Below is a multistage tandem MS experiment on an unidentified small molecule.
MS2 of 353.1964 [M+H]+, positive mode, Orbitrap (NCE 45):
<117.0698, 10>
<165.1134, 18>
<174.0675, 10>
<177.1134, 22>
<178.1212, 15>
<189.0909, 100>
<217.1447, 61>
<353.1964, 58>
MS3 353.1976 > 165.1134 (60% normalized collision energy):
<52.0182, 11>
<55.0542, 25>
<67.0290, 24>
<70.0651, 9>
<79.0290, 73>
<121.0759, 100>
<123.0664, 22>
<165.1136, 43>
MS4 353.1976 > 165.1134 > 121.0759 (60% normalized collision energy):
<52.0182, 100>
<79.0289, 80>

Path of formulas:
C20H25N4O2+ -(C12H12O2)-> C8H13N4+ -(CH4N2)-> C7H9N2+
Formula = C20H24N4O2
Smiles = O1CCOc2cc(C3CCCN3c3cc(N4CCCC4)ncn3)ccc21
